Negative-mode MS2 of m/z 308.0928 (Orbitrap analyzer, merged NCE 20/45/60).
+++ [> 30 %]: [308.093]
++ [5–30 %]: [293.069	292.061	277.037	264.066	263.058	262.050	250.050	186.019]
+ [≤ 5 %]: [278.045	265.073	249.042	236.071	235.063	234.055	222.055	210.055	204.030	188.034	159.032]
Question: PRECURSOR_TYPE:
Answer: [M-H]-
Question: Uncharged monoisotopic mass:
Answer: 309.1001
Question: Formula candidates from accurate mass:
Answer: C18H15NO4 (-0.1 ppm), C9H17FN5O4P (-0.5 ppm), C12H21Cl2N3O2 (-3.3 ppm), C7H18ClF2N5O4 (-4.7 ppm); 26 CHNOPSFCl formulas within 5 ppm
Question: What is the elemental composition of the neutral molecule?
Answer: C18H15NO4
Question: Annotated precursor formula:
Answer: C18H14NO4-
Question: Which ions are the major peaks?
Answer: 293.069 C17H11NO4-, 292.061 C17H10NO4-, 277.037 C16H7NO4-, 264.066 C16H10NO3-, 263.058 C16H9NO3-, 262.050 C16H8NO3-, 250.050 C15H8NO3-, 186.019 C10H4NO3-
Question: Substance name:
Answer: 3-benzoyl-5,7-dimethoxyquinolin-4-ol
Question: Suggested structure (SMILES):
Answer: COc1cc(OC)c2c(=O)c(C(=O)c3ccccc3)c[nH]c2c1
